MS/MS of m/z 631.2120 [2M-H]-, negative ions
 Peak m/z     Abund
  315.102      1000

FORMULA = C13H20N2O5S
PRECURSOR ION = C26H39N4O10S2-
INSTRUMENT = Bruker timsTOF Pro 2
COLLISION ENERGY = 20 eV
CCS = 240.1
